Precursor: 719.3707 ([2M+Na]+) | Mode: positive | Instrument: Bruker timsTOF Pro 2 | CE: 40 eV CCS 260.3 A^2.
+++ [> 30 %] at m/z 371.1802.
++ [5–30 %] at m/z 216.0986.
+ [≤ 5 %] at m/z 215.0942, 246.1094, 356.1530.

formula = C16H24N6O3
fragments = 371.1802 C16H24N6NaO3+
smiles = Cc1c(OCC(=O)N2CC(OC)CC2c2nc(C)n[nH]2)c(C)nn1C
